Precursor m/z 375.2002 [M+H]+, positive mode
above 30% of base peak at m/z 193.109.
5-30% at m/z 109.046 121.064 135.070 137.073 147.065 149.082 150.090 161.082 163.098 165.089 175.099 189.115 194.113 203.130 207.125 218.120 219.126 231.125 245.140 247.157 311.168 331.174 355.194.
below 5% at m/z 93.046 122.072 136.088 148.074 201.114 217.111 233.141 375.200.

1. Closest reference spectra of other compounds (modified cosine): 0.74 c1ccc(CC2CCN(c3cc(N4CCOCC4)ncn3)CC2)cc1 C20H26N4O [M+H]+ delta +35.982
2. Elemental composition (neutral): C20H24F2N4O
3. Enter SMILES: Fc1ccccc1C(F)C1CCN(c2cc(N3CCOCC3)ncn2)CC1
4. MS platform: Bruker timsTOF Pro 2
5. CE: 60 eV
6. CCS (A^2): 195.4
